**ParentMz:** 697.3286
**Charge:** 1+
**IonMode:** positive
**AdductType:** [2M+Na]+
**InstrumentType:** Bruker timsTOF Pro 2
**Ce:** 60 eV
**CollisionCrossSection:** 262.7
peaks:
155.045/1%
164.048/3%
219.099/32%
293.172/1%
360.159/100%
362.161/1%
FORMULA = C18H24FNO4
FRAGMENTS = 360.159 C18H24FNNaO4+; 219.099 C11H16NaO3+
SMILES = COc1cc(F)cc(NC(=O)C(C)(CC(=O)O)C2CCCCC2)c1
